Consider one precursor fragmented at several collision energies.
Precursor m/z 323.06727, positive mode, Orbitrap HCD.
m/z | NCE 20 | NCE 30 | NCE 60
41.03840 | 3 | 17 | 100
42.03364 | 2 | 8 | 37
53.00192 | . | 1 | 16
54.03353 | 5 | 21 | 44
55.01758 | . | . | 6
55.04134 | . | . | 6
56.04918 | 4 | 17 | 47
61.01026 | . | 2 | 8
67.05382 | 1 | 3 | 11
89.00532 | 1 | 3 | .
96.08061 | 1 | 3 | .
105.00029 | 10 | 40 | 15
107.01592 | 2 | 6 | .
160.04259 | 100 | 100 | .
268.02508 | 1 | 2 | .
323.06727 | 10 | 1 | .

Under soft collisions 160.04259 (C6H10NO2S+) leads; under hard collisions 41.03840 (C3H5+) leads.
State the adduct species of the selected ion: [M+H]+. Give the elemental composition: C12H13F3N2O3S. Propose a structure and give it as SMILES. O=S(=O)(C1CC1)N1CC(Oc2ccnc(C(F)(F)F)c2)C1.
